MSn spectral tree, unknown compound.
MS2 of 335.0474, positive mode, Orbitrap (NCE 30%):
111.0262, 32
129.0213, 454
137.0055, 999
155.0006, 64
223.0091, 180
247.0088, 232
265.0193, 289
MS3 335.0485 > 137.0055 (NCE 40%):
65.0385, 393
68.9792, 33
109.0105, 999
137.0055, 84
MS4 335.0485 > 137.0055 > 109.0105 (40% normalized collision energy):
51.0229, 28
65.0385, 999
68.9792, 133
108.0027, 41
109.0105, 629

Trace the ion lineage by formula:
C13H12ClN6OS+ -(C6H7ClN6)-> C7H5OS+ -(CO)-> C6H5S+
Q: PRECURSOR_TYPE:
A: [M+H]+
Q: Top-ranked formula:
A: C13H11ClN6OS
Q: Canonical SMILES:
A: O=C(CC(c1ccsc1)n1cnnn1)Nc1ccc(Cl)cn1
